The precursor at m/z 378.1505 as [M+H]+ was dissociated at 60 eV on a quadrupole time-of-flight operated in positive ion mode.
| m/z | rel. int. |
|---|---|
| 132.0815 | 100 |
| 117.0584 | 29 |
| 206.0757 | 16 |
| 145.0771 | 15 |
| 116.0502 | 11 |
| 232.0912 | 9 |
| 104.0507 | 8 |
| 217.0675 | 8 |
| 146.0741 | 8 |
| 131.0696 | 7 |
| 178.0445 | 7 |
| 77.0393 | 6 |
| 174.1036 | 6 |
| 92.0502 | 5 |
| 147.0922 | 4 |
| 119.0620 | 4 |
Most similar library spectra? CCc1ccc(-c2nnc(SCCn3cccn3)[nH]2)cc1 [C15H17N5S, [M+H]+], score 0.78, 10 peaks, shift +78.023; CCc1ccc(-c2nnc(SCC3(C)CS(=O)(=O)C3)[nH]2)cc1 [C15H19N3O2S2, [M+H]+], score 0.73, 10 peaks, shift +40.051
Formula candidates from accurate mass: C19H19N7S (+2.5 ppm), C10H22F3N7O3S (-6.5 ppm), C14H27F3NO3PS (+8.2 ppm); 96 CHNOPSFCl formulas within 10 ppm
Formula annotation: C19H19N7S
Determine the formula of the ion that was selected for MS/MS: C19H20N7S+
Loss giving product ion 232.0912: C7H6N4
Fingerprint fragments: 77.0393 = phenyl
Enter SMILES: CCc1ccc(-c2nnc(SC(C)c3nnnn3-c3ccccc3)[nH]2)cc1
What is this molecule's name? 5-(1-{[5-(4-ethylphenyl)-4H-1,2,4-triazol-3-yl]sulfanyl}ethyl)-1-phenyl-1H-1,2,3,4-tetrazole
